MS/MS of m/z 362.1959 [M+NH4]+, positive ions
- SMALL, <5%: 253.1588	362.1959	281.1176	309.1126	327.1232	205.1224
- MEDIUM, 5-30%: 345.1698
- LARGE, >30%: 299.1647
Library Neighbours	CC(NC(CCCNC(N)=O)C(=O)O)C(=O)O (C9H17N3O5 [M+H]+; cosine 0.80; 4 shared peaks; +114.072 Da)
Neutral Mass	344.1624
Formula	C20H24O5
Precursor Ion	C20H28NO5+
Np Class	Terpenoids; Diterpenoids
Smiles	C12(C)CCC3(OC1=O)C1(CC(c4ccoc4)OC1=O)C(C)CCC23C
Name	Isochiliolide lactone
Main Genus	Conyza
Instrument	Orbitrap ID-X
Collision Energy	20% (normalized)
